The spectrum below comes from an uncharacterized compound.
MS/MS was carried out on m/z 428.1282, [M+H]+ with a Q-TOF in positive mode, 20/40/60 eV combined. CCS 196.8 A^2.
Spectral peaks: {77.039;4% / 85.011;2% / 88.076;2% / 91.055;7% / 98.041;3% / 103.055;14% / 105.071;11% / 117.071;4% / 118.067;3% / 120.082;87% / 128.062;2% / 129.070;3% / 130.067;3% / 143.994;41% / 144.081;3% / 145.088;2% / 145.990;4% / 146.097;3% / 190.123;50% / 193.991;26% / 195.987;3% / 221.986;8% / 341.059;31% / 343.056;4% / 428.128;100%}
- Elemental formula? C19H23F2N3O2S2
- Substructure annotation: amide; tertiary amine; thioether; benzene ring; morpholine; thiazole
- Tentative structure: Cc1nc(SC(F)F)sc1CC(=O)NC(CN1CCOCC1)c1ccccc1
- Substance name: 2-{2-[(difluoromethyl)sulfanyl]-4-methyl-1,3-thiazol-5-yl}-N-[2-(morpholin-4-yl)-1-phenylethyl]acetamide
